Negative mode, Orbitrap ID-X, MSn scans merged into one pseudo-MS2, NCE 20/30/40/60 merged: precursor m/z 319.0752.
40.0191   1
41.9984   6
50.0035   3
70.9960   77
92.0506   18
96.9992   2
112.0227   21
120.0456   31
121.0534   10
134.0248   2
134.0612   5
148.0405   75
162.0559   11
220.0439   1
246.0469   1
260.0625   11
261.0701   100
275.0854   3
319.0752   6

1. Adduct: [M-H]-
2. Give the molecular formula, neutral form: C15H16N2O4S
3. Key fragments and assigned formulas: 261.0701 C13H13N2O2S-, 148.0405 C8H6NO2-, 120.0456 C7H6NO-
4. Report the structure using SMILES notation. Cc1nc(C)c(C(=O)Nc2ccc(OCC(=O)O)cc2C)s1
